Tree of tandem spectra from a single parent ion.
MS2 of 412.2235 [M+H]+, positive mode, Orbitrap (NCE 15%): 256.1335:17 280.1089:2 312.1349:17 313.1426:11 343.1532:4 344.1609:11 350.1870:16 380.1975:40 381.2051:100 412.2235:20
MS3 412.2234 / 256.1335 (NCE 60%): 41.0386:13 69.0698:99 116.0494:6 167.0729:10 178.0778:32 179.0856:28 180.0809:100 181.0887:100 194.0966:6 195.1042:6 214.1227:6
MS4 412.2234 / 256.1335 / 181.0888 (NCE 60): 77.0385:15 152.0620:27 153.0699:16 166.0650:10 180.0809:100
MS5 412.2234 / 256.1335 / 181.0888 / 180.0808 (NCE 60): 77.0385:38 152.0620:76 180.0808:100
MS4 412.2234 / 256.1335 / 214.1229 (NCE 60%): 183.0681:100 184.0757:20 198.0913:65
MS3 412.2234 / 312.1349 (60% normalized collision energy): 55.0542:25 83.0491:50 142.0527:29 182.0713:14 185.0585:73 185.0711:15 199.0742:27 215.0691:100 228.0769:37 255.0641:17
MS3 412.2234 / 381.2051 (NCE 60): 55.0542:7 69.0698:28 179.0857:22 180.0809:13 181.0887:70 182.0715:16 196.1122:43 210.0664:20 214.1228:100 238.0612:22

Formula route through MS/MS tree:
C23H30N3O4+, minus C7H12N2O2 gives C16H18NO2+, minus C3H7O2 gives C13H11N+, minus H gives C13H10N+
C23H30N3O4+, minus C7H12N2O2 gives C16H18NO2+, minus C2H2O gives C14H16NO+
C23H30N3O4+, minus C6H12O gives C17H18N3O3+
C23H30N3O4+, minus CH3O gives C22H27N3O3+
formula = C23H29N3O4
smiles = C=CC(C)(C)C12C=C(OC)C(=O)N3C(C(C)C)C(=O)NC31N(OC)c1ccccc12
